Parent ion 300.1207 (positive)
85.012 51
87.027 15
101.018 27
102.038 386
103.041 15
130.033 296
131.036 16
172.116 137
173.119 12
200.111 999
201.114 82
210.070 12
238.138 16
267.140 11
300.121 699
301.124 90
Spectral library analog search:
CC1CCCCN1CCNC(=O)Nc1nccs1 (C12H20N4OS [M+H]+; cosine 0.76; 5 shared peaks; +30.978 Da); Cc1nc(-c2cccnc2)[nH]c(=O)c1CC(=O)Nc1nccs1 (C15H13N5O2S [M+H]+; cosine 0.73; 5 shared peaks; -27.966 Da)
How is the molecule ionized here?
[M+H]+
Candidate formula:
C13H21N3OS2
Putative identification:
1-(2,2-dimethylpropyl)-3-[(5-methyl-1,3,4-thiadiazol-2-yl)sulfanyl]piperidin-2-one
What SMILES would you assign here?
Cc1nnc(SC2CCCN(CC(C)(C)C)C2=O)s1
MS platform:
Bruker timsTOF Pro 2
Which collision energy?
stepped 20/40/60 eV
Collision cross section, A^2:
167.5
